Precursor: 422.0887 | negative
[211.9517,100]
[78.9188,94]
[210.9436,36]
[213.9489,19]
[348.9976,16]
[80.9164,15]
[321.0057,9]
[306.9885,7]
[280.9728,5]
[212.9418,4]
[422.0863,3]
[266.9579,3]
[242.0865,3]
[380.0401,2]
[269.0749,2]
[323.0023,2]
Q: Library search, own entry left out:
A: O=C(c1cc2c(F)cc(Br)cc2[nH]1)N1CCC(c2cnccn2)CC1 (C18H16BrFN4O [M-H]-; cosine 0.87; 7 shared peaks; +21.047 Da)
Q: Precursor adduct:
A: [M-H]-
Q: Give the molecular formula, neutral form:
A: C19H23BrFN3O2
Q: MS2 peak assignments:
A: 211.9517 C8H4BrFN-; 210.9436 C8H3BrFN-; 78.9188 Br-
Q: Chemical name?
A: 1-(6-bromo-4-fluoro-1H-indole-2-carbonyl)-N-methyl-N-(propan-2-yl)piperidine-4-carboxamide
Q: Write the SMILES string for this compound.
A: CC(C)N(C)C(=O)C1CCN(C(=O)c2cc3c(F)cc(Br)cc3[nH]2)CC1
Q: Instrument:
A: Bruker timsTOF Pro 2
Q: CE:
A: 60 eV
Q: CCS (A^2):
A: 195.8
